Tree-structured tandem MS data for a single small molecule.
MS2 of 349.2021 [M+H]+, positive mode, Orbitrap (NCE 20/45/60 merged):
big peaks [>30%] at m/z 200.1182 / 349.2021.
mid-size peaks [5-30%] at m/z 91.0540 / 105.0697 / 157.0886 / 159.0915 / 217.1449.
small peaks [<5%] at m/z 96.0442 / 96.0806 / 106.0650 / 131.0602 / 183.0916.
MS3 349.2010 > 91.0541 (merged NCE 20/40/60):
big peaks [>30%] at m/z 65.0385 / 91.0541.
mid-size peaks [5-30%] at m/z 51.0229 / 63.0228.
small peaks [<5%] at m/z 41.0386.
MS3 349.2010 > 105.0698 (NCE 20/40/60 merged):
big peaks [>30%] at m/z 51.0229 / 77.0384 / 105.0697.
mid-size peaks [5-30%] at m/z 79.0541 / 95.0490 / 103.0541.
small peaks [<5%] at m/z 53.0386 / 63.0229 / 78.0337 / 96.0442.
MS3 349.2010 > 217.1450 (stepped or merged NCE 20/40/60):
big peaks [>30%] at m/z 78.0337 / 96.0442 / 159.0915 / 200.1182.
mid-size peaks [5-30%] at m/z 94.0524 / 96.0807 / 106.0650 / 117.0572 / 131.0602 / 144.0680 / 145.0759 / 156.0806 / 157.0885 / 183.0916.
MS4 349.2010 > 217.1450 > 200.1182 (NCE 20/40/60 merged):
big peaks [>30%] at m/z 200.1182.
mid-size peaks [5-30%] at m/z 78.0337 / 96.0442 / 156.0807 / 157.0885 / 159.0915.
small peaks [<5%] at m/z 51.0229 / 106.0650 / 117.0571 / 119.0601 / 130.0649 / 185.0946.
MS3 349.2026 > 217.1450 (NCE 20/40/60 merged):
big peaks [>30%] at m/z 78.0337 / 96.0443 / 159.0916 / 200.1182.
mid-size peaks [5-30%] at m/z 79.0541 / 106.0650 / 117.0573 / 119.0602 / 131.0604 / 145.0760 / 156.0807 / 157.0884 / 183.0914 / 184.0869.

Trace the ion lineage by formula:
C21H25N4O+ -(C14H18N4O)-> C7H7+
C21H25N4O+ -(C13H16N4O)-> C8H9+
C21H25N4O+ -(C9H8O)-> C12H17N4+ -(H3N)-> C12H14N3+
Q: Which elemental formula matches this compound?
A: C21H24N4O
Q: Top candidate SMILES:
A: Cc1nn(-c2ccccn2)c(C)c1CCNC(=O)CCc1ccccc1
